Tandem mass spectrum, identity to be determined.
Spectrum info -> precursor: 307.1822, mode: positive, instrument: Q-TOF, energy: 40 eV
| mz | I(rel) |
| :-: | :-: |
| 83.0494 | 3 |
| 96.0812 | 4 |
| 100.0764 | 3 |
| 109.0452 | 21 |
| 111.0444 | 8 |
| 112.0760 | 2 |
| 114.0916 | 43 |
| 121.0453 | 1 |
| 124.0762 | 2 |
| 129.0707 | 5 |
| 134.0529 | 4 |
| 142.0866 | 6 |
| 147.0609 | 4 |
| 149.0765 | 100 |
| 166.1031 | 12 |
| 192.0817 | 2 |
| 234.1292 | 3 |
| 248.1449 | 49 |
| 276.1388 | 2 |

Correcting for [M+H]+, the parent compound comes out at 307.1822 - 1.0073 = 306.1749 Da.
Neutral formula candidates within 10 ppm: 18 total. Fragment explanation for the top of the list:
C17H23FN2O2 +1.9 ppm, 96%
C10H20F2N8O +6.9 ppm, 52%
C12H26N4O3S +7.7 ppm, 45%
Fragment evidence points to C17H23FN2O2; deviation +1.9 ppm, 7 rings plus double bonds.
Fragments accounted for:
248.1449 C15H19FNO+, loss of C2H5NO
166.1031 C10H13FN+, loss of C7H11NO2
149.0765 C10H10F+, loss of C7H14N2O2
114.0916 C6H12NO+, loss of C11H12FNO
109.0452 C7H6F+, loss of C10H18N2O2; fluorobenzyl
Bond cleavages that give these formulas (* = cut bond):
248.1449 *CCCCC(=O)N1CCCC1c1cccc(F)c1
166.1031 *N1CCCC1c1cccc(F)c1
149.0765 *CCCC(*)c1cccc(F)c1
114.0916 *CCCCC(=O)NC
In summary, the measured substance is CNC(=O)CCCCC(=O)N1CCCC1c1cccc(F)c1, of composition C17H23FN2O2.
